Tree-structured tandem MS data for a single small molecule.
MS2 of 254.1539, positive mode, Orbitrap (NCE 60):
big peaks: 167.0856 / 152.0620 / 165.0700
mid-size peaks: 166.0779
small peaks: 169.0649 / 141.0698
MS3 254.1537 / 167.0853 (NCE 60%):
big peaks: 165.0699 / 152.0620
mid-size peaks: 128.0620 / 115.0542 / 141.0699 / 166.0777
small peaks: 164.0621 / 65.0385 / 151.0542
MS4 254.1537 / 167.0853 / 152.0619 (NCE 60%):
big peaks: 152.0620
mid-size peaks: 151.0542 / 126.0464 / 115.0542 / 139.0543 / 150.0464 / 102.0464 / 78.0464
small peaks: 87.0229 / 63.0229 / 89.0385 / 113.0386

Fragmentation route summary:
C17H20NO+, minus C4H9NO gives C13H11+, minus CH3 gives C12H8+
1. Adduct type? [M+H]+
2. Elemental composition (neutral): C17H19NO
3. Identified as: (2s,3r)-1-(diphenylmethyl)-2-methylazetidin-3-ol
4. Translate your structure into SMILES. CC1C(O)CN1C(c1ccccc1)c1ccccc1
